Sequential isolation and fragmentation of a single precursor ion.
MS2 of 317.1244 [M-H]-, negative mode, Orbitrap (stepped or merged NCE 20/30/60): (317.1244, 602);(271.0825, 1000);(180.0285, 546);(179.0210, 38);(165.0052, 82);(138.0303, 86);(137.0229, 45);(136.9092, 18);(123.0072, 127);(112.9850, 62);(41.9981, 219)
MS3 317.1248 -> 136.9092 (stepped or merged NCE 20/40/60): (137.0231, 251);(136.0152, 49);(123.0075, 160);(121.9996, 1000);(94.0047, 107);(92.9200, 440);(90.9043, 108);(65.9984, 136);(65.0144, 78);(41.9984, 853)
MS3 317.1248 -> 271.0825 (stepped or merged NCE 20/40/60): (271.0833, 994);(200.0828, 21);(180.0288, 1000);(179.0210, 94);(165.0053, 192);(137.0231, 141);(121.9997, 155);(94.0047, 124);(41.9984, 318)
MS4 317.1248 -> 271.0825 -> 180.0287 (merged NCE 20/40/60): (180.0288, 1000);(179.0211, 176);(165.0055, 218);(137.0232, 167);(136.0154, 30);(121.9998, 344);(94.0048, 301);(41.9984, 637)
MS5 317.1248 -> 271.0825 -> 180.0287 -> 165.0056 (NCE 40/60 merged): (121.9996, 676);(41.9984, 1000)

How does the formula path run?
C15H17N4O4- -(C2H6O)-> C13H11N4O3- -(C7H7)-> C6H4N4O3- -(CH3)-> C5HN4O3-
Q: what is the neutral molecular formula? C15H18N4O4
Suggested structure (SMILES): CCOC(=O)N(C)c1c(N)n(Cc2ccccc2)c(=O)[nH]c1=O
